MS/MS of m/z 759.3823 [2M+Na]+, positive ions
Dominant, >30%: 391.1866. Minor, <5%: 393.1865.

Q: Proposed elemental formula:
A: C19H24N6O2
Q: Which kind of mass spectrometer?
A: Bruker timsTOF Pro 2
Q: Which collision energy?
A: 20/40/60 eV combined
Q: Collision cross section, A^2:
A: 269.5
